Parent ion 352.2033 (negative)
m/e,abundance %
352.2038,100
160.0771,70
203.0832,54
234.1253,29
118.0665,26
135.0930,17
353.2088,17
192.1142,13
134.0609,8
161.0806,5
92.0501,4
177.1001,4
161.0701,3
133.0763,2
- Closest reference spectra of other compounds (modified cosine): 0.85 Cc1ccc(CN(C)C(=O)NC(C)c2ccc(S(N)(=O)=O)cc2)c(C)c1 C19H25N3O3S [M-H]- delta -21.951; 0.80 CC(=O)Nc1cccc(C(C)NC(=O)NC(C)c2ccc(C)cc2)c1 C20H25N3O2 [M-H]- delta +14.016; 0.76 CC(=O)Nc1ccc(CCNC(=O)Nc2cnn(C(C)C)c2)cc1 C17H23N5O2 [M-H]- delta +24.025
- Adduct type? [M-H]-
- Which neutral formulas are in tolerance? C21H27N3O2 (+0.7 ppm), C19H26F3N3 (+7.6 ppm), C17H33ClFNO3 (-7.7 ppm), C10H27N9O5 (-8.3 ppm); 30 CHNOPSFCl formulas within 10 ppm
- Top-ranked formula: C21H27N3O2
- Annotated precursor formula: C21H26N3O2-
- Fragment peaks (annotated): 234.1253 C12H16N3O2-, 203.0832 C11H11N2O2-, 192.1142 C10H14N3O-, 160.0771 C10H10NO-, 135.0930 C8H11N2-, 134.0609 C8H8NO-, 118.0665 C8H8N-, 92.0501 C6H6N-
- Enter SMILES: c1c(NC(C)=O)cccc1C(C)NC(=O)N(C)C(C)c1ccc(C)cc1
- Instrument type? Bruker timsTOF Pro 2
- CE: stepped 20/40/60 eV
- CCS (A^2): 189.2
